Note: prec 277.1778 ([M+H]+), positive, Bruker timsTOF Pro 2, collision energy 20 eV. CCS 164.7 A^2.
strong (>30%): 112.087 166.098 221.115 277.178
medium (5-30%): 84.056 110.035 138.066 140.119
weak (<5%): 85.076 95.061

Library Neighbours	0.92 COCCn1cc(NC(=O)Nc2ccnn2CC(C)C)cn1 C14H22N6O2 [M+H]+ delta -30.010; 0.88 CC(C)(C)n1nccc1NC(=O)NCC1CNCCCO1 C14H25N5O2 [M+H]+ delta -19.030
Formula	C13H20N6O
Fragments	221.115 C9H13N6O+, 166.098 C8H12N3O+, 112.087 C5H10N3+
Smiles	C(=O)(Nc1cnn(CC)c1)Nc1ccnn1CC(C)C
